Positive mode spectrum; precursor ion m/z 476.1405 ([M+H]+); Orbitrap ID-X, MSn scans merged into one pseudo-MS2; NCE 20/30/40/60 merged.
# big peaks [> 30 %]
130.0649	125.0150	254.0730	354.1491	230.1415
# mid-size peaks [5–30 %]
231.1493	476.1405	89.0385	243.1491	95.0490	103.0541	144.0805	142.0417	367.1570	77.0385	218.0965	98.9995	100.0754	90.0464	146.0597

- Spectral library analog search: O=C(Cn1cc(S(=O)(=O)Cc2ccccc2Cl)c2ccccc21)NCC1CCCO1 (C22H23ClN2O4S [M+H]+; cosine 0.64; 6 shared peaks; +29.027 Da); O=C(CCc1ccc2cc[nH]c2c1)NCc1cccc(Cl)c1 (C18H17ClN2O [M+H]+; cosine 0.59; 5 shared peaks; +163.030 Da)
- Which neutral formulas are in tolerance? C23H26ClN3O4S (-0.1 ppm), C13H30Cl2F2N5O5P (+0.5 ppm), C24H27ClFN3S2 (+2.8 ppm), C11H27Cl2F3N9O2P (-4.7 ppm), C29H21N3O2S (-4.7 ppm); 171 CHNOPSFCl formulas within 5 ppm
- Formula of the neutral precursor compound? C23H26ClN3O4S
- Annotate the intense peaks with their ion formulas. 231.1493 C14H19N2O+, 130.0649 C9H8N+, 125.0150 C7H6Cl+
- Diagnostic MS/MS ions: 125.0150 = chlorobenzyl; 77.0385 = phenyl
- What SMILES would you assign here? CCN(CC)C(=O)Cn1cc(S(=O)(=O)CC(=O)NCc2ccccc2Cl)c2ccccc21
